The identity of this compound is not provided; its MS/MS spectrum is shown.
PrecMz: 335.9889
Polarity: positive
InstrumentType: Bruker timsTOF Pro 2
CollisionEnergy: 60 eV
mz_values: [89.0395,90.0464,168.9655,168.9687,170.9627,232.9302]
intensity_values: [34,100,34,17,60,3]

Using [M+H]+, the arithmetic 335.9889 - 1.0073 gives 334.9816 Da for M.
The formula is C11H14BrNO4S (-3.2 ppm, RDBE 5).
Fragment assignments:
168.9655 C7H6Br+, loss of C4H9NO4S
90.0464 C7H6+, loss of C4H9BrNO4S
89.0395 C7H5+, loss of C4H10BrNO4S
Observed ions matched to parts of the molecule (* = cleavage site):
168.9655 *c1cc(C)cc(Br)c1
90.0464 *c1cc(*)cc(C)c1
89.0395 *c1cc(*)cc(C)c1
Spectrum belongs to 3-(N-methyl-3-bromo-5-methylbenzenesulfonamido)propanoic acid (C11H14BrNO4S); structure given as Cc1cc(Br)cc(S(=O)(=O)N(C)CCC(=O)O)c1.
